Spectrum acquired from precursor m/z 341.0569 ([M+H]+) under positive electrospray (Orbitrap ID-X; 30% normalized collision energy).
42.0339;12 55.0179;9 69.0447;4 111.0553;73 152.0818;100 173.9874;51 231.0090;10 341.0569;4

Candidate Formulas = C14H14Cl2N4O2 (+0.7 ppm), C9H19ClFO8P (+1.8 ppm), C7H15F3N4O4S2 (+2.8 ppm); 63 CHNOPSFCl formulas within 5 ppm
Formula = C14H14Cl2N4O2
Precursor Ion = C14H15Cl2N4O2+
Fragments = 231.0090 C9H9Cl2N2O+; 173.9874 C7H6Cl2N+; 152.0818 C7H10N3O+; 111.0553 C5H7N2O+; 42.0339 C2H4N+
Smiles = C1C(c2nc(C)no2)CN1CC(=O)Nc1ccc(Cl)c(Cl)c1
